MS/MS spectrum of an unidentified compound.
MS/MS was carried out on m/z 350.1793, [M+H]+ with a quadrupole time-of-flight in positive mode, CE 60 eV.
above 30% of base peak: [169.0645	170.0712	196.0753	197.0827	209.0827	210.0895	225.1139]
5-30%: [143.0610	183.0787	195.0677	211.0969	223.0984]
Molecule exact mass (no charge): 349.1714. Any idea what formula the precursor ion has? C17H22F2N5O+. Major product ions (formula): 225.1139 C13H13N4+, 209.0827 C12H9N4+, 197.0827 C11H9N4+. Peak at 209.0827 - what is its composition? C12H9N4+. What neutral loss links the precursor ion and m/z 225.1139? C4H9F2NO. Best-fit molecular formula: C17H21F2N5O. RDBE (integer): 9. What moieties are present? tertiary amine, piperidine, pyrimidine. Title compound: 2-{1-[2-(2,2-difluoroethoxy)ethyl]piperidin-4-yl}-4,5'-bipyrimidine. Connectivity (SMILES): FC(F)COCCN1CCC(c2nccc(-c3cncnc3)n2)CC1.
